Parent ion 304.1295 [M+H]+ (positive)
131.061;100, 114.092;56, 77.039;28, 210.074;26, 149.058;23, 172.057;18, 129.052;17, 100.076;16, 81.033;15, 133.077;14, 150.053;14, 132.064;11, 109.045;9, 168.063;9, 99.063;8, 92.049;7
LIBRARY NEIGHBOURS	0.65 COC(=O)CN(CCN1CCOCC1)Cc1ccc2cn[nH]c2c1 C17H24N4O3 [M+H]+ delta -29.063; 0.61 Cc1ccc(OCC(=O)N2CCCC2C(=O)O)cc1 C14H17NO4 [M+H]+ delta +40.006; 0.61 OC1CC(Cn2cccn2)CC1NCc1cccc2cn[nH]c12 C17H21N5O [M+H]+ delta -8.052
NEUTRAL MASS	303.1219
FORMULA	C15H17N3O4
FRAGMENTS	131.061 C8H7N2+; 129.052 C4H7N3O2+; 114.092 C6H12NO+; 100.076 C5H10NO+; 77.039 C6H5+
SMILES	CC1CN(C(=O)Cn2c(-c3ccccc3)noc2=O)CCO1
INSTRUMENT	Bruker timsTOF Pro 2
COLLISION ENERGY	40 eV
CCS	164.7
